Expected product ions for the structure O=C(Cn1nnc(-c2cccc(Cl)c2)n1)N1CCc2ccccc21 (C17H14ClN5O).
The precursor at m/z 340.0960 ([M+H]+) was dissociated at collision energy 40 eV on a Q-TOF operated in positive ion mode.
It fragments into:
Abundant, above 30% of base peak	132.082
Less abundant, 5-30%	105.071, 117.058, 118.066, 128.050, 160.077
Low abundance, below 5%	91.055, 115.055, 130.066, 131.073, 138.011, 146.061, 255.069
